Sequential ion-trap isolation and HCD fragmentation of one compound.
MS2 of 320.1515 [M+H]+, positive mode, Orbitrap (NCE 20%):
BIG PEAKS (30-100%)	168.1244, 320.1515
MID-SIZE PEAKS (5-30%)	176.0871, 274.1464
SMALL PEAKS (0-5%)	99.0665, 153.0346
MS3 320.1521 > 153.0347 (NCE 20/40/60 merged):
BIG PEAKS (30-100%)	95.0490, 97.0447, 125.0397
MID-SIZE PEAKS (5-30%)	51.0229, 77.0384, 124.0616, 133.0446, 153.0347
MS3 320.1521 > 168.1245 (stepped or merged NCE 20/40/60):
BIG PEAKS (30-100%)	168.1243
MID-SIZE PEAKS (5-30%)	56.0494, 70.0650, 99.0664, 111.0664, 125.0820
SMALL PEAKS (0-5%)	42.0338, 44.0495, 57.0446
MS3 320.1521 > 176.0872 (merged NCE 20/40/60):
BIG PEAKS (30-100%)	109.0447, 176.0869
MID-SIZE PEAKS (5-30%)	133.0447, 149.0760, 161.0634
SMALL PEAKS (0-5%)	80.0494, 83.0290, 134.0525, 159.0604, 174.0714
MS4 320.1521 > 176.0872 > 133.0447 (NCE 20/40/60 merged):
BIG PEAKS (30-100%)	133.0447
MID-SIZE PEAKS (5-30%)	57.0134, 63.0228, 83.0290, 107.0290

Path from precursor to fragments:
C15H19FN5O2+ -(C7H13N5)-> C8H6FO2+
C15H19FN5O2+ -(C8H5FO2)-> C7H14N5+
C15H19FN5O2+ -(C4H8N4O2)-> C11H11FN+ -(C2H5N)-> C9H6F+
Empirical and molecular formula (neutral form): C15H18FN5O2. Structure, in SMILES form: Cn1cnnc1N1CCN(C(C(=O)O)c2ccc(F)cc2)CC1.
